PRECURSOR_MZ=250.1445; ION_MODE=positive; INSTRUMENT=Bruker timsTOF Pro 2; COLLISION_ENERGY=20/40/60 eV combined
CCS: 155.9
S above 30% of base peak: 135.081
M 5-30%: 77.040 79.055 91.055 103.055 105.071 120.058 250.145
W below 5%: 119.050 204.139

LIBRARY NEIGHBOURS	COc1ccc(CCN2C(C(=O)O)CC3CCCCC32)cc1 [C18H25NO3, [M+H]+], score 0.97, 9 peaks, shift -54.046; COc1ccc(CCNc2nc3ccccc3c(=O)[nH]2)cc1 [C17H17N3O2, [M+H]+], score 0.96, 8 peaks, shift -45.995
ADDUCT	[M+H]+
FORMULA	C14H19NO3
FRAGMENTS	135.081 C9H11O+; 105.071 C8H9+; 103.055 C8H7+
SMILES	COc1ccc(CCN2CCCC2C(=O)O)cc1
